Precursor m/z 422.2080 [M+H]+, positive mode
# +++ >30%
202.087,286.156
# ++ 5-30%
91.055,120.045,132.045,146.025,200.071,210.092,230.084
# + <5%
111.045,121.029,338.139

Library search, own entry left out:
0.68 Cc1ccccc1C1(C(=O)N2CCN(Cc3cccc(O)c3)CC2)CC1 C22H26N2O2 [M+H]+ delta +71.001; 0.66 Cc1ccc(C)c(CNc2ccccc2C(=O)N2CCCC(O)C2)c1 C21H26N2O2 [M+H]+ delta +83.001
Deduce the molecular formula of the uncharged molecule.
C24H27N3O4
Fragment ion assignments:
286.156 C16H20N3O2+, 230.084 C13H12NO3+, 210.092 C14H12NO+, 202.087 C12H12NO2+, 200.071 C12H10NO2+, 132.045 C8H6NO+, 120.045 C7H6NO+, 91.055 C7H7+
What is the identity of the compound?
4-(benzyloxy)-N-{4-[3-(propan-2-yl)-1,2,4-oxadiazol-5-yl]phenyl}oxane-4-carboxamide
Candidate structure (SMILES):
CC(C)c1noc(-c2ccc(NC(=O)C3(OCc4ccccc4)CCOCC3)cc2)n1
Which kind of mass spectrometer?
Bruker timsTOF Pro 2
Collision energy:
40 eV
Collision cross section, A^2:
213.4
